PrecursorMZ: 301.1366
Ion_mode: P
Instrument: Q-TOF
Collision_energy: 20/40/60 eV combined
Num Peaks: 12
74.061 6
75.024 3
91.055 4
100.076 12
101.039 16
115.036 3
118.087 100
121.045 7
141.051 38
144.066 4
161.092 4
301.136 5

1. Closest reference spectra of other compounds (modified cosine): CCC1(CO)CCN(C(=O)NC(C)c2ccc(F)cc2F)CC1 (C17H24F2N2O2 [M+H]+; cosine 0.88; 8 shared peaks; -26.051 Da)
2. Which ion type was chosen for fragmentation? [M+H]+
3. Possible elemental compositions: C14H18F2N2O3 (+2.6 ppm), C18H21O2P (+4.7 ppm), C9H21FN4O4S (+8.6 ppm), C13H20N2O6 (-9.4 ppm); 36 CHNOPSFCl formulas within 10 ppm
4. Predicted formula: C14H18F2N2O3
5. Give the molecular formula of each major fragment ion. 141.051 C8H7F2+, 118.087 C5H12NO2+, 101.039 C8H5+
6. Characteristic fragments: 100.076 = methylene-morpholinium
7. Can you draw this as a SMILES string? CC(NC(=O)N1CCOC(CO)C1)c1ccc(F)c(F)c1
